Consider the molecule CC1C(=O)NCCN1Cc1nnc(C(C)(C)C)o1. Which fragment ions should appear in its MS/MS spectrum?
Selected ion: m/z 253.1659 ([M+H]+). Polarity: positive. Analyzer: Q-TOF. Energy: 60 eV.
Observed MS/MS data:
99.093	999
70.067	252
84.069	208
82.066	146
83.061	77
68.051	24
98.061	23
127.088	21
CCS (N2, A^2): 166.2
